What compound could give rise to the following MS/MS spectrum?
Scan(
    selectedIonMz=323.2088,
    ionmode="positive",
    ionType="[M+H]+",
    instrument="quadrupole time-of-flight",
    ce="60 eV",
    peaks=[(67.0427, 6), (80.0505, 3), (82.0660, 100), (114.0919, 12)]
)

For [M+H]+ the neutral molecule weighs 323.2088 - 1.0073 = 322.2015.
Formula: C16H26N4O3, +3.2 ppm, RDBE 6 (one of 17 candidates at 10 ppm).
My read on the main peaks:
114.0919 C6H12NO+, loss of C10H15N3O2
82.0660 C5H8N+, loss of C11H19N3O3
80.0505 C5H6N+, loss of C11H21N3O3
67.0427 C4H5N+, loss of C12H22N3O3
Each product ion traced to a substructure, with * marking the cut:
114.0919 *C1CC(OC)CN1C
82.0660 *C1CC(*)N(C)C1
80.0505 *C1CC(*)N(C)C1
Conclusion: 1-[(2S,4S)-4-methoxy-1-methylpyrrolidine-2-carbonyl]-4-[(3-methyl-1,2-oxazol-5-yl)methyl]piperazine, C16H26N4O3, COC1CC(C(=O)N2CCN(Cc3cc(C)no3)CC2)N(C)C1.
